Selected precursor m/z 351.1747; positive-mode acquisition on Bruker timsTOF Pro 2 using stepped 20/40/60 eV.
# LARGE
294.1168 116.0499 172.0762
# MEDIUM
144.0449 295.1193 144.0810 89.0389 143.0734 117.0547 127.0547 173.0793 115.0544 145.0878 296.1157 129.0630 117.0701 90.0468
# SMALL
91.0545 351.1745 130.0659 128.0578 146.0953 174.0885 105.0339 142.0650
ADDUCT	[M+H]+
FORMULA	C18H26N2O3S
SMILES	CCCCS(=O)(=O)N(Cc1ccc(C(=O)NC2CC2)cc1)C1CC1
